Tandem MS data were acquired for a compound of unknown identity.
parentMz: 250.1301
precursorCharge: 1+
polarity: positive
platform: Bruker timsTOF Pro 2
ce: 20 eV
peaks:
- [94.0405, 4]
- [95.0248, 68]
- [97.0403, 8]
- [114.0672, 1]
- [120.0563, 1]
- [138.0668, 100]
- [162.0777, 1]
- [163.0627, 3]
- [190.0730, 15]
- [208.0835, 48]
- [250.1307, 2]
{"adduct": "[M+H]+", "formula": "C11H15N5O2", "smiles": "CC(NC(=O)c1ccnn1C(C)C)c1ncon1", "name": "N-[1-(1,2,4-oxadiazol-3-yl)ethyl]-1-(propan-2-yl)-1H-pyrazole-5-carboxamide"}
